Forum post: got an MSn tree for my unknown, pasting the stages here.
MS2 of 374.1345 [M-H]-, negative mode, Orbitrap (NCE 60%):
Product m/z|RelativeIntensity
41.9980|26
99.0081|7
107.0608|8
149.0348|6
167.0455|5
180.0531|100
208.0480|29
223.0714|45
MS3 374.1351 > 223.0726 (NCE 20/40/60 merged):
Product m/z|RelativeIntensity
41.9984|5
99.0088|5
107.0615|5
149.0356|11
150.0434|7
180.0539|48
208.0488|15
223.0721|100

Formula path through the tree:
C18H20N3O6- -(C8H9NO2)-> C10H11N2O4-
1. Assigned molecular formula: C18H21N3O6
2. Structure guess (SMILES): COC(=O)c1nc(C(C)(C)NC(=O)OCc2ccccc2)n(C)c(=O)c1O
